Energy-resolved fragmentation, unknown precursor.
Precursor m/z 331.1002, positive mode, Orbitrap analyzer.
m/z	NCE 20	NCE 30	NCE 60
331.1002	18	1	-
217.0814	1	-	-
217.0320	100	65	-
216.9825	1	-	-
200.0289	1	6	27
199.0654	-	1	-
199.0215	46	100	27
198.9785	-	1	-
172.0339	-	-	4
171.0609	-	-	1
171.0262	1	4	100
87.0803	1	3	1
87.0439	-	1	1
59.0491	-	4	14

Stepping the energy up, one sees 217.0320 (C12H9O2S+) lose its lead to 171.0262 (C11H7S+).
1. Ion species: [M+H]+
2. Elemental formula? C18H18O4S
3. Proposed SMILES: CCOC(=O)C(C)(C)Oc1cccc2c3ccccc3[s+]([O-])c12
